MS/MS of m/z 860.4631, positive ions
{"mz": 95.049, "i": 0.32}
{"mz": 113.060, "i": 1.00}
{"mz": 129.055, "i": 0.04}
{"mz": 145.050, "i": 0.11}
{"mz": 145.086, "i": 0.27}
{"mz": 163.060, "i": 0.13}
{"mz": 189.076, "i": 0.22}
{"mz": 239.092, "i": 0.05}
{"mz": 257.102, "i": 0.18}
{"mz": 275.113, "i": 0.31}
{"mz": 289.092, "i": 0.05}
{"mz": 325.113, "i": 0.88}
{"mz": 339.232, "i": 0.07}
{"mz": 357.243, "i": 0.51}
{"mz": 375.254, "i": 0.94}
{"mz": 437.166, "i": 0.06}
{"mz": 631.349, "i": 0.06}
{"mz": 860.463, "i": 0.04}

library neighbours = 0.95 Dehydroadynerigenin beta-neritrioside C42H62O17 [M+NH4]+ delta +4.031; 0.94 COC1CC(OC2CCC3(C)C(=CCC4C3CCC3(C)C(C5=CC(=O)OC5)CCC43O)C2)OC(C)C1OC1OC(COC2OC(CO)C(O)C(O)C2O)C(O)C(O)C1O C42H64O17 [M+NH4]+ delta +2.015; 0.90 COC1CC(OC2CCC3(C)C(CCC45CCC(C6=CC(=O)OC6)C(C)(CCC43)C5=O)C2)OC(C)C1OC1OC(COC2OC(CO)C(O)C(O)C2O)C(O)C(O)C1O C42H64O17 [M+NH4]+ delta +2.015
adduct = [M+NH4]+
neutral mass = 842.4300
formula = C42H66O17
fragments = 375.254 C23H35O4+; 357.243 C23H33O3+; 325.113 C12H21O10+; 113.060 C6H9O2+; 95.049 C6H7O+
class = Lipids and lipid-like molecules > Steroids and steroid derivatives > Steroid lactones
name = Echujin
smiles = COC1CC(OC2CCC3(C)C(CCC4C3CCC3(C)C(C5=CC(=O)OC5)CCC43O)C2)OC(C)C1OC1OC(COC2OC(CO)C(O)C(O)C2O)C(O)C(O)C1O
instrument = Orbitrap ID-X
collision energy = NCE 15
